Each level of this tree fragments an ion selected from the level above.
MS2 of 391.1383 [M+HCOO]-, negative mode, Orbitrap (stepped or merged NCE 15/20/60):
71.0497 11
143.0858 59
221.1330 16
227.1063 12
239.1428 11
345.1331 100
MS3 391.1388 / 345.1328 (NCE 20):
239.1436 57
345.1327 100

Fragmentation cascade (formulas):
C20H23O8-, minus CH2O2 gives C19H21O6-
Suggest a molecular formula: C19H22O6. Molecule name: Gibberellins. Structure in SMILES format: C=C1CC23CC1(O)CCC2C12C=CC(O)C(C)(C(=O)O1)C2C3C(=O)O. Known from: Prunus persica, Prunus davidiana, Prunus cerasus, Prunus avium and others.
